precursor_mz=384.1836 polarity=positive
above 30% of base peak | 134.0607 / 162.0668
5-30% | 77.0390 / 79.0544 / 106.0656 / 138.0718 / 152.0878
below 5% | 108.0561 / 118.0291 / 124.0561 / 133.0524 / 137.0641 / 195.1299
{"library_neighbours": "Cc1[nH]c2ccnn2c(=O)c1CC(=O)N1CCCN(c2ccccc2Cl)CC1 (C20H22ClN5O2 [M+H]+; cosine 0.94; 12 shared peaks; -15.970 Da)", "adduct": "[M+H]+", "candidate_formulas": "C14H30ClN5O3S (+1.4 ppm), C20H22FN5O2 (+1.5 ppm), C16H27F2NO7 (+2.0 ppm); 64 CHNOPSFCl formulas within 10 ppm", "formula": "C20H22FN5O2", "fragments": "152.0878 C9H11FN+, 106.0656 C7H8N+, 77.0390 C6H5+", "smiles": "Cc1[nH]c2ccnn2c(=O)c1CC(=O)N1CCN(c2ccccc2F)CC1C", "name": "6-{2-[4-(2-fluorophenyl)-2-methylpiperazin-1-yl]-2-oxoethyl}-5-methyl-4H,7H-pyrazolo[1,5-a]pyrimidin-7-one", "instrument": "Bruker timsTOF Pro 2", "collision_energy": "60 eV", "ccs": "183.7"}
